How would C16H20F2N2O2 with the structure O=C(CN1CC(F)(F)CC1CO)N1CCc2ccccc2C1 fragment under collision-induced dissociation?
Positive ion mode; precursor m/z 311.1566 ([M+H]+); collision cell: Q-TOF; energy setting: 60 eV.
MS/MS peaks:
| m/z | rel. int. |
|---|---|
| 73.045 | 14 |
| 74.040 | 8 |
| 76.057 | 3 |
| 80.050 | 13 |
| 81.034 | 49 |
| 82.065 | 20 |
| 85.045 | 5 |
| 86.040 | 11 |
| 88.057 | 10 |
| 100.056 | 9 |
| 101.040 | 7 |
| 102.072 | 27 |
| 106.047 | 7 |
| 112.056 | 9 |
| 120.063 | 9 |
| 121.046 | 3 |
| 122.078 | 4 |
| 130.066 | 6 |
| 132.062 | 12 |
| 150.073 | 100 |
Collision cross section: 173.1
